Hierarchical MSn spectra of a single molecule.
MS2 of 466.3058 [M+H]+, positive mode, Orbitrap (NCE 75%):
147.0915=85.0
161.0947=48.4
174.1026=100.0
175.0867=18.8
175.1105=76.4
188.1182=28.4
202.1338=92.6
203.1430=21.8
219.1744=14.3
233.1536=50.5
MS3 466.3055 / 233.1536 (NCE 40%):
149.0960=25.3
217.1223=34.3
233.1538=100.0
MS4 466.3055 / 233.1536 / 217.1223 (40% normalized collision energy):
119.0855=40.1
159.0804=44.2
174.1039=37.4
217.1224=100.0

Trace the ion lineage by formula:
C28H40N3O3+, minus C13H19N3O gives C15H21O2+, minus CH4 gives C14H17O2+
Q: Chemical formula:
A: C28H39N3O3
Q: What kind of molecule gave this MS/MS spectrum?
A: Organooxygen compounds / Carbonyl compounds
Q: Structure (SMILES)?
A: Cc1cc2nc(NCCCO)n(CC(=O)c3cc(C(C)(C)C)c(O)c(C(C)(C)C)c3)c2cc1C
